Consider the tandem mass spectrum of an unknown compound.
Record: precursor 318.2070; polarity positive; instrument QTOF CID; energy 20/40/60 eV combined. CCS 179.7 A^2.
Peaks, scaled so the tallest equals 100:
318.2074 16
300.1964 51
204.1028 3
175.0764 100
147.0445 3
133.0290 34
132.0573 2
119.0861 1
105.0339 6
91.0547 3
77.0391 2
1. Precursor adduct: [M+H]+
2. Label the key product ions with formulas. 300.1964 C19H26NO2+; 175.0764 C11H11O2+; 133.0290 C8H5O2+
3. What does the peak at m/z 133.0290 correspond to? C8H5O2+
4. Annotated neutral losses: H2O (water) to 300.1964
5. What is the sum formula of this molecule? C19H27NO3
6. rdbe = 7
7. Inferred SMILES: CC1(C)COc2c(C(=O)N3CCC(O)(CCC)CC3)cccc21
